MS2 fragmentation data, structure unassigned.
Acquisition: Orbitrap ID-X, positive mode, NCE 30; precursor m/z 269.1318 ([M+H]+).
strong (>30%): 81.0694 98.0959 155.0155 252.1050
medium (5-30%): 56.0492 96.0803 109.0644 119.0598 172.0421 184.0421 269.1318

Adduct [M+H]+ -> M = 269.1318 - 1.0073 = 268.1245 Da
Formula: C13H20N2O2S, -0.1 ppm, RDBE 5 (one of 9 candidates at 5 ppm).
How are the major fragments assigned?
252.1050 C13H18NO2S+, loss of ammonia (H3N)
172.0421 C7H10NO2S+, loss of C6H11N
155.0155 C7H7O2S+, loss of C6H14N2
98.0959 C6H12N+, loss of C7H9NO2S
96.0803 C6H10N+, loss of C7H11NO2S
81.0694 C6H9+, loss of C7H12N2O2S
56.0492 C3H6N+, loss of C10H15NO2S
Each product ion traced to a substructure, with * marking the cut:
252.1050 *C1CCCCC1NS(=O)(=O)c1ccc(C)cc1
172.0421 *NS(=O)(=O)c1ccc(C)cc1
155.0155 *S(=O)(=O)c1ccc(C)cc1
98.0959 *C1CCCCC1N
In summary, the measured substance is NC1CCCCC1NS(=O)(=O)c1ccc(C)cc1, of composition C13H20N2O2S.
Configuration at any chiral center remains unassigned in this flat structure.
